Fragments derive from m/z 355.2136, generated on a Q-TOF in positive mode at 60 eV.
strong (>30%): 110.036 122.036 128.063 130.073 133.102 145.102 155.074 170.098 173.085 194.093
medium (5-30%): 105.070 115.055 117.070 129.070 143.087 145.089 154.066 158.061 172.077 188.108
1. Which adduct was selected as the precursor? [M+H]+
2. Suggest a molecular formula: C20H26N4O2
3. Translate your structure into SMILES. Cc1cc(C)c2c(c1)CCN(C(=O)Nc1ccnn1CC1CCOC1)C2
